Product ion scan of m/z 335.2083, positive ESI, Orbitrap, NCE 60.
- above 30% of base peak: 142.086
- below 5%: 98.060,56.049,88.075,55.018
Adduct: [M+H]+
Which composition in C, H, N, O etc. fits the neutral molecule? C17H26N4O3
Substructure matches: lactam; tertiary amine; piperidine; pyrimidine
Report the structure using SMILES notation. O=C1CCOCCN1CCN1CCCC(COc2ncccn2)C1
